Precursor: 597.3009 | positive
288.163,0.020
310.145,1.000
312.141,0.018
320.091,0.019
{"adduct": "[2M+Na]+", "neutral_mass": "287.1555", "formula": "C14H25NO3S", "instrument": "Bruker timsTOF Pro 2", "collision_energy": "20 eV", "ccs": "237.3"}
